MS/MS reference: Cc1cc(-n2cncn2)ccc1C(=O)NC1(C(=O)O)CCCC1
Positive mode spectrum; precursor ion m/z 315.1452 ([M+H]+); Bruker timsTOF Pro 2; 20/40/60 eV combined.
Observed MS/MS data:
{(158.072 0.11) (C9H8N3+); (159.079 0.07); (186.067 0.20) (C10H8N3O+); (203.094 0.42) (C10H11N4O+); (204.087 0.07); (269.141 0.25) (C15H17N4O+); (271.157 0.09) (C15H19N4O+); (315.146 1.00) (C16H19N4O3+)}
